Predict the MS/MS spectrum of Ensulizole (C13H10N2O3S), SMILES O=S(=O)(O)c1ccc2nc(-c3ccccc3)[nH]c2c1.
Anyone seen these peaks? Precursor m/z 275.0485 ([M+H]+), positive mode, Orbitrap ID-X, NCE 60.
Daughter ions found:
high [above 30% of base peak]: [194.084 [C13H10N2+]]
mid [5-30%]: [108.044, 166.065, 193.076 [C13H9N2+], 195.091 [C13H11N2+], 226.074]
low [below 5%]: [92.049, 275.048 [C13H11N2O3S+]]
